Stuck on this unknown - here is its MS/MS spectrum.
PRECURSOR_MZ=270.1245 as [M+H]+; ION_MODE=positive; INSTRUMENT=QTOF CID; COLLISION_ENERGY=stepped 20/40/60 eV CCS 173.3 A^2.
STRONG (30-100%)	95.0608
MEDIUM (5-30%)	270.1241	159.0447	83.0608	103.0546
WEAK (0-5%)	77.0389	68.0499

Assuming [M+H]+, subtracting the adduct gives 270.1245 - 1.0073 = 269.1172 Da for the neutral.
Elemental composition C15H15N3O2 (+3.0 ppm, RDBE 10), picked from 18 formulas within 10 ppm.
Fragment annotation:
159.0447 C10H7O2+, loss of C5H9N3
103.0546 C8H7+, loss of C7H9N3O2
95.0608 C5H7N2+, loss of C10H9NO2
83.0608 C4H7N2+, loss of C11H9NO2
77.0389 C6H5+, loss of C9H11N3O2; phenyl
Hit: 5-methyl-N-[(1-methyl-1H-pyrazol-4-yl)methyl]-1-benzofuran-2-carboxamide, C15H15N3O2, Cc1ccc2oc(C(=O)NCc3cnn(C)c3)cc2c1
